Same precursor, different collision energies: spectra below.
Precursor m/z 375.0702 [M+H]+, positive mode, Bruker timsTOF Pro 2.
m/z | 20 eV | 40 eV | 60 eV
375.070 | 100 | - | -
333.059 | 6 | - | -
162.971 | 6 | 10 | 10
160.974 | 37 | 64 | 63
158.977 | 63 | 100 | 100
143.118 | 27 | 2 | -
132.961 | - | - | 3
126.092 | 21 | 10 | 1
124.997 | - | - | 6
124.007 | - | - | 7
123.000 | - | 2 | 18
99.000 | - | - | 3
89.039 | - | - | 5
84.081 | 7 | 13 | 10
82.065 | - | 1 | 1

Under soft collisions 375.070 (C16H21Cl2N2O2S+) leads; under hard collisions 158.977 (C7H5Cl2+) leads.
{"fragments": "158.977 C7H5Cl2+; 143.118 C7H15N2O+; 126.092 C7H12NO+; 123.000 C7H4Cl+; 84.081 C5H10N+", "formula": "C16H20Cl2N2O2S", "smiles": "C1CN(C(C)=O)CCC1NC(=O)CSCc1ccc(Cl)cc1Cl", "name": "N-(1-acetylpiperidin-4-yl)-2-{[(2,4-dichlorophenyl)methyl]sulfanyl}acetamide"}
